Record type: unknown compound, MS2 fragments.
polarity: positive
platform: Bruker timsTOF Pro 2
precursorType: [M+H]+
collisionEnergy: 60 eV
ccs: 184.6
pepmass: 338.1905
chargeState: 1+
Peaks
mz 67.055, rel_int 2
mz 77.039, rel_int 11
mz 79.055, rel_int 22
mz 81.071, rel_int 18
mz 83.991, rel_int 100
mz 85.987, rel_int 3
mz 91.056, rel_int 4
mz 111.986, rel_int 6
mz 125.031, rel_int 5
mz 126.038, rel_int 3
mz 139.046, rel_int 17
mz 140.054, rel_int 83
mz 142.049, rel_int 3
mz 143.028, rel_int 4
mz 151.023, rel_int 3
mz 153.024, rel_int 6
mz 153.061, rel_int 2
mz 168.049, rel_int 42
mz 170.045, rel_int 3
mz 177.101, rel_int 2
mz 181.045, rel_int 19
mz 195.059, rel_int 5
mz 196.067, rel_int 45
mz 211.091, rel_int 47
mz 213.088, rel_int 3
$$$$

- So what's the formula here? C17H27N3O2S
- What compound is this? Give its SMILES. CC(C)(C)c1ncc(C(=O)N2CCNCCC23CCOCC3)s1
